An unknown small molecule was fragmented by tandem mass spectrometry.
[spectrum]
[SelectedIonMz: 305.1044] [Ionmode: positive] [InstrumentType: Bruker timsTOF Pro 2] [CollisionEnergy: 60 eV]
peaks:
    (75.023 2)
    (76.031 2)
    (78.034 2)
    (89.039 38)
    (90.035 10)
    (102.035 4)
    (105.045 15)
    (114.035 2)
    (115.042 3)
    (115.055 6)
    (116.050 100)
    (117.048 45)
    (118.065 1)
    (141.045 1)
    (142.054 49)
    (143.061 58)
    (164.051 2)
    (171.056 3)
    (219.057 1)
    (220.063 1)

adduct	[M+H]+
formula	C17H12N4O2
smiles	N#Cc1ccc(O)c(NC(=O)c2cccc(-n3cccn3)c2)c1
